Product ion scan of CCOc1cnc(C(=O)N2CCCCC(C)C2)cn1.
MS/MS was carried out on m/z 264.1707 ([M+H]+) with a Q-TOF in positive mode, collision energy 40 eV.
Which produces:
>30%: 95.024, 123.019, 123.056, 151.051
5-30%: 68.013
<5%: 79.030
Collision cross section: 161.0
